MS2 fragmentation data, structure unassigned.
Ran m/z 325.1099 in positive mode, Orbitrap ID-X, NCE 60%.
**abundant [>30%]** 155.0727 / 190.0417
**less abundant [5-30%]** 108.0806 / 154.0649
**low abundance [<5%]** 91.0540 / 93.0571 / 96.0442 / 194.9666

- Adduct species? [M+H]+
- Predicted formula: C19H17ClN2O
- Proposed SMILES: Cc1ccccc1NC(=O)Cc1cccn1-c1ccc(Cl)cc1
- Identify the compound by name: 2-[1-(4-chlorophenyl)-1H-pyrrol-2-yl]-N-(2-methylphenyl)acetamide
